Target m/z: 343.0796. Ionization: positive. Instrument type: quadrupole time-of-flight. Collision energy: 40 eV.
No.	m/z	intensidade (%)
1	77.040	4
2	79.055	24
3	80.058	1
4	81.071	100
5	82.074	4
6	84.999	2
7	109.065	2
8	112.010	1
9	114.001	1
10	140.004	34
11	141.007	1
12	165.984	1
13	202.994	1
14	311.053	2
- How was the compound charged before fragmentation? [M+H]+
- What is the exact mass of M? 342.0708
- Elemental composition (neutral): C14H18N2O4S2
- Report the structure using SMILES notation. COC1CCCC(c2nc(-c3ccsc3S(C)(=O)=O)no2)C1
